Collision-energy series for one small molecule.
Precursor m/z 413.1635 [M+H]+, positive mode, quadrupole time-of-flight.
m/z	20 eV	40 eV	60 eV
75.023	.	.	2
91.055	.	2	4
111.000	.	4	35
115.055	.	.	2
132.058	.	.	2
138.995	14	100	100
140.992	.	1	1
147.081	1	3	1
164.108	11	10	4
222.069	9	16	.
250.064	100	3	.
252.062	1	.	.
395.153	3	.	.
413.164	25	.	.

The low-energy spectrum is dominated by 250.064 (C13H13ClNO2+), the high-energy spectrum by 138.995 (C7H4ClO+).
What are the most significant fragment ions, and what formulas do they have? 250.064 C13H13ClNO2+; 222.069 C12H13ClNO+; 164.108 C10H14NO+; 138.995 C7H4ClO+; 111.000 C6H4Cl+. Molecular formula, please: C23H25ClN2O3. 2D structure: O(C)c1cccc(C2(NC(=O)C3CCCN(C(=O)c4ccc(Cl)cc4)C3)CC2)c1.
